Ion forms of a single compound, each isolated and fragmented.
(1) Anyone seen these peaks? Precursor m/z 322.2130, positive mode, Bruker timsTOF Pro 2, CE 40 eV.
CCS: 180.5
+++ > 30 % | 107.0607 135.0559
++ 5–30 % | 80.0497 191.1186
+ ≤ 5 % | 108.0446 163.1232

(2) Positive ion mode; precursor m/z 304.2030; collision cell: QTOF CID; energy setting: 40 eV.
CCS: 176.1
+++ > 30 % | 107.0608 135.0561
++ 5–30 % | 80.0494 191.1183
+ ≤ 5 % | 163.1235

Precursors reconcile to 321.2057 from 322.2130 as [M+H]+; 321.2063 from 304.2030 as [M+H-H2O]+.
- Which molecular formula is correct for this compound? C17H27N3O3
- Fragment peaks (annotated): from the [M+H]+ precursor, 191.1186 C11H15N2O+, 163.1232 C10H15N2+, 135.0559 C7H7N2O+, 107.0607 C6H7N2+, 80.0497 C5H6N+
- Give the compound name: 1-(butan-2-yl)-5-cyclopropyl-N-[(4-hydroxyoxan-4-yl)methyl]-1H-pyrazole-4-carboxamide
- Proposed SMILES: CCC(C)n1ncc(C(=O)NCC2(O)CCOCC2)c1C1CC1
